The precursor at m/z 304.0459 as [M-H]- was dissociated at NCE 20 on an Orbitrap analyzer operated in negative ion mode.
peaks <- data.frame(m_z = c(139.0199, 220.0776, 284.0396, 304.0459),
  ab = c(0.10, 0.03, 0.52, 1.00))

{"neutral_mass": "305.0533", "formula": "C12H13F2NO4S", "fragments": "284.0396 C12H11FNO4S-", "neutral_losses": "FH (hydrogen fluoride) to 284.0396", "rdbe": "6", "smiles": "O=S(=O)(NC(=O)C1(C)COC1)c1cc(F)c(C)cc1F"}
